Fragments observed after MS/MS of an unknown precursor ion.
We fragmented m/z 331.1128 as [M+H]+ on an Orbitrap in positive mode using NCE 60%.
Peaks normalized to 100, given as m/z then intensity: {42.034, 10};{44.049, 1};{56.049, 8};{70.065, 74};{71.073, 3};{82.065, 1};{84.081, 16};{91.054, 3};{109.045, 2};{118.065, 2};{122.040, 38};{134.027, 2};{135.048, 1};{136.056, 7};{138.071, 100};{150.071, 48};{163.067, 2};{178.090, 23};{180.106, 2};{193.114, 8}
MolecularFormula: C14H19FN2O4S. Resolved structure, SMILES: c1cc(N2CCN(CCS(=O)(=O)CC(=O)O)CC2)ccc1F.
